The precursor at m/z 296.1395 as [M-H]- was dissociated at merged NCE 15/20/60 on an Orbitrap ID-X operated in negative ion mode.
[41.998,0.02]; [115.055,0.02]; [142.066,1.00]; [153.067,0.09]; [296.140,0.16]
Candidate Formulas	C10H16FN9O (+2.0 ppm), C17H19N3O2 (-3.2 ppm), C10H24FN5S2 (+3.6 ppm); 11 CHNOPSFCl formulas within 5 ppm
Formula	C17H19N3O2
Precursor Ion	C17H18N3O2-
Fragments	153.067 C7H9N2O2-; 142.066 C10H8N-
Groups	amide, urea, benzene ring, pyrrolidine
Smiles	O=C(NCC(=O)N1CCCC1)Nc1ccc2ccccc2c1
